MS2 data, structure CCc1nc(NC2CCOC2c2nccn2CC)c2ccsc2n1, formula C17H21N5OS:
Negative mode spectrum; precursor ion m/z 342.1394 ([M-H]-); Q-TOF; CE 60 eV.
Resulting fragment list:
{67.029 Th / 8 (C3H3N2-); 79.030 Th / 28 (C4H3N2-); 95.989 Th / 10; 97.040 Th / 40 (C4H5N2O-); 97.044 Th / 10; 107.991 Th / 15; 121.996 Th / 23; 123.002 Th / 31; 163.034 Th / 6 (C8H7N2S-); 178.044 Th / 100 (C8H8N3S-); 191.061 Th / 3}
CCS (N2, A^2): 182.2
